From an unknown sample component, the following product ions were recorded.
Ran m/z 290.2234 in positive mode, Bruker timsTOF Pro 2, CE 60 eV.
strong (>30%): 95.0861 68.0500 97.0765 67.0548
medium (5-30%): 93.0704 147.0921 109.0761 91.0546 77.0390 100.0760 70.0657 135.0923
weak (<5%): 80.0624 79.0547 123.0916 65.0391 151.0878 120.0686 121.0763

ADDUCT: [M+H]+
FORMULA: C17H27N3O
SMILES: COC1CC(c2nc(C)c(C)[nH]2)N(CC2=CCCCC2)C1
